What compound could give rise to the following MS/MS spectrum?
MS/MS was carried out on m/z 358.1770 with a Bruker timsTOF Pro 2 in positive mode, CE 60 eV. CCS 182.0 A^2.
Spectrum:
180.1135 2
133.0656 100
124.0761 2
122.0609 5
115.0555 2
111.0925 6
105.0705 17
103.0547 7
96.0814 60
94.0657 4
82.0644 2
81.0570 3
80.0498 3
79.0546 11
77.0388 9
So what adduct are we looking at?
[M+H]+
Exact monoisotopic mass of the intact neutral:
357.1689
What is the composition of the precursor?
C19H24N3O4+
Main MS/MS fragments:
133.0656 C9H9O+, 105.0705 C8H9+, 96.0814 C6H10N+, 79.0546 C6H7+, 77.0388 C6H5+
Looking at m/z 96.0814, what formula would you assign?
C6H10N+
How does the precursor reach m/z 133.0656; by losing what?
C10H15N3O3
Are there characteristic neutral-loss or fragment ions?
77.0388 = phenyl
What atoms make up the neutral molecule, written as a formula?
C19H23N3O4
Total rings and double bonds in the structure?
10
List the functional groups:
amide, alcohol, benzene ring, piperidine
Which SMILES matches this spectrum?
Cc1noc(CC2(O)CCCN(C(=O)Cc3ccc4c(c3)CCO4)C2)n1
